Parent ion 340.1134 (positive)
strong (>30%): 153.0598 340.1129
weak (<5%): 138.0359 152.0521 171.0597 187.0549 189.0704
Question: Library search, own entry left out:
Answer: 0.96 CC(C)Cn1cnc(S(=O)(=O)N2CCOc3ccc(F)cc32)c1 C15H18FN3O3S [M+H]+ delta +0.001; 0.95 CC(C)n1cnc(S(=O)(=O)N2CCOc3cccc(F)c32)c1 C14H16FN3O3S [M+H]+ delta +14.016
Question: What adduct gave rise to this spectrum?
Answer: [M+H]+
Question: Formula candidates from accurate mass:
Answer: C23H14FNO (+0.5 ppm), C15H18FN3O3S (+2.5 ppm), C13H20F3N3S2 (+3.1 ppm), C11H22F4NO2PS (+4.8 ppm), C8H21ClF2N5O3P (+6.7 ppm); 74 CHNOPSFCl formulas within 10 ppm
Question: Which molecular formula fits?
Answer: C15H18FN3O3S
Question: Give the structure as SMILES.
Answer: CC(C)Cn1cnc(S(=O)(=O)N2CCOc3cccc(F)c32)c1
Question: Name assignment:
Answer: 5-fluoro-4-{[1-(2-methylpropyl)-1H-imidazol-4-yl]sulfonyl}-3,4-dihydro-2H-1,4-benzoxazine
Question: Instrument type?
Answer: Bruker timsTOF Pro 2
Question: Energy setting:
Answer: 20 eV
Question: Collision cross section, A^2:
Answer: 176.0
